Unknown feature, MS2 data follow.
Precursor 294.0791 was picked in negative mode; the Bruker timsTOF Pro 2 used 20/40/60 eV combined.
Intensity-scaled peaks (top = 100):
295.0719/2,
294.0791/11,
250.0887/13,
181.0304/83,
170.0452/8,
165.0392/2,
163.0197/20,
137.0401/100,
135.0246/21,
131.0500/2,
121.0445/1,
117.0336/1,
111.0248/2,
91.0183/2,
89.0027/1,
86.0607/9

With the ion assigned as [M-H]-, the free molecule has mass 294.0791 + 1.0073 = 295.0864.
Considering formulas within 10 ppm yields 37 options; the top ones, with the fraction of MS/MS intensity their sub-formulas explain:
C8H18N5O3PS -1.4 ppm, 99%
C14H14FNO5 +2.6 ppm, 99%
C10H13N7O2S +4.2 ppm, 99%
C8H15FN5O4P +6.1 ppm, 99%
C17H13NO4 +6.5 ppm, 98%
C10H13N7O2S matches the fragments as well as C14H14FNO5; still, the formula is C14H14FNO5 (+2.6 ppm, RDBE 8).
Diagnostic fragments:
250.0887 C13H13FNO3-, loss of carbon dioxide (CO2)
170.0452 C7H8NO4-, loss of C7H5FO
163.0197 C9H4FO2-, loss of C5H9NO3
135.0246 C8H4FO-, loss of C6H9NO4
86.0607 C4H8NO-, loss of C10H5FO4
Substructure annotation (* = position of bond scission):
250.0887 *C1COCCN1C(=O)C1Cc2cc(F)ccc2O1
170.0452 *C(*)C(=O)N1CCOCC1C(=O)O
163.0197 *C(=O)C1Cc2cc(F)ccc2O1
135.0246 *C1Cc2cc(F)ccc2O1
Output: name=4-(5-fluoro-2,3-dihydro-1-benzofuran-2-carbonyl)morpholine-3-carboxylic acid; formula=C14H14FNO5; smiles=O=C(O)C1COCCN1C(=O)C1Cc2cc(F)ccc2O1
